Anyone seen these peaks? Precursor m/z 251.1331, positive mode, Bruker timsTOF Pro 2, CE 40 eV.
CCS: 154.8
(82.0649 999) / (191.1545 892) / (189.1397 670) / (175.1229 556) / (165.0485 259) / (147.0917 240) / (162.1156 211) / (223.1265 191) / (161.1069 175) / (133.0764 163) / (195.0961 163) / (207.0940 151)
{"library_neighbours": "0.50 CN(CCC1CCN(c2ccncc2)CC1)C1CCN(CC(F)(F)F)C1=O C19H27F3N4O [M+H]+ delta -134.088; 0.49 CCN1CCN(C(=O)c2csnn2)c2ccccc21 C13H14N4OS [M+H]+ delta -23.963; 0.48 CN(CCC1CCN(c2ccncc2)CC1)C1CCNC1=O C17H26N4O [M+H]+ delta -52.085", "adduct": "[M+H-H2O]+", "candidate_formulas": "C12H20N4OS (+2.3 ppm), C10H25N2O2PS (-3.9 ppm), C17H17FN2 (-4.4 ppm), C11H25ClN2OS (-4.6 ppm), C9H18F2N4O3 (+6.3 ppm); 16 CHNOPSFCl formulas within 10 ppm", "formula": "C12H20N4OS", "smiles": "CCc1nnsc1C(=O)N1CCCCC1C(C)N", "name": "1-[1-(4-ethyl-1,2,3-thiadiazole-5-carbonyl)piperidin-2-yl]ethan-1-amine"}
